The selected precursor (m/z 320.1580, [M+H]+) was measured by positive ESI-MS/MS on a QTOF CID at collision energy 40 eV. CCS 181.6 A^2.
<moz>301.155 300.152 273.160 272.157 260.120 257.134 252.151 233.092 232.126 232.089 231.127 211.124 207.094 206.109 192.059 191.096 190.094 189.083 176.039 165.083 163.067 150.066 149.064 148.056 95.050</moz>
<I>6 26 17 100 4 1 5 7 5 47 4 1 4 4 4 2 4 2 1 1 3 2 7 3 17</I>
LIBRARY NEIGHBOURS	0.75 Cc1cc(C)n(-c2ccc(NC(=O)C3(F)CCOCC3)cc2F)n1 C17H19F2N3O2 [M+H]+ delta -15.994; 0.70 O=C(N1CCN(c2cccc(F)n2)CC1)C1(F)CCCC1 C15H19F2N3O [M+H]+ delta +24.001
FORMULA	C17H19F2N3O
PRECURSOR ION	C17H20F2N3O+
FRAGMENTS	300.152 C17H19FN3O+, 260.120 C14H15FN3O+, 232.089 C12H11FN3O+, 95.050 C6H7O+
NEUTRAL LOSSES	FH (hydrogen fluoride) to 300.152
SMILES	Cc1cc(C)n(-c2ccc(NC(=O)C3(F)CCCC3)cc2F)n1
